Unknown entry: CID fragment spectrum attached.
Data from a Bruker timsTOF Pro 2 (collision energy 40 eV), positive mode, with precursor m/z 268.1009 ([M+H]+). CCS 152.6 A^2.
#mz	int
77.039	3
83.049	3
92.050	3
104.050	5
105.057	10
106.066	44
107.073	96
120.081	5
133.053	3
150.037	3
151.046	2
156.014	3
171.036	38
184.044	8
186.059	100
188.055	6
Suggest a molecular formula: C13H17NO3S
SMILES: C=CCCC(=O)N(C)c1ccccc1S(C)(=O)=O
